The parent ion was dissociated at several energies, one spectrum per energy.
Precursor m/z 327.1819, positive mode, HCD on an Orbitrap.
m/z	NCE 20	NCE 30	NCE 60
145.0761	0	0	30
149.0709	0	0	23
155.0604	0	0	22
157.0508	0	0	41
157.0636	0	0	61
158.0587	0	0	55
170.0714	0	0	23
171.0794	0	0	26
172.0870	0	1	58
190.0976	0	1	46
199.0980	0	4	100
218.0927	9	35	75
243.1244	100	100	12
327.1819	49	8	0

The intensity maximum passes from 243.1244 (C13H15N4O+) at low energy to 199.0980 (C11H11N4+) at high energy.
Which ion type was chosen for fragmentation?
[M+H]+
For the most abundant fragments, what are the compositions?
243.1244 C13H15N4O+; 199.0980 C11H11N4+; 172.0870 C10H10N3+; 170.0714 C10H8N3+; 158.0587 C8H6N4+; 157.0636 C9H7N3+; 157.0508 C8H5N4+; 155.0604 C10H7N2+
MolecularFormula:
C18H22N4O2
Propose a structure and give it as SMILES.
O=C(c1ccnc2nc(CC3CC3)[nH]c12)N1CCOCC12CCC2
